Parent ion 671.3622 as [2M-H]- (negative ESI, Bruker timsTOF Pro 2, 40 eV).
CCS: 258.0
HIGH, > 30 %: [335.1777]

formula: C18H25FN2O3
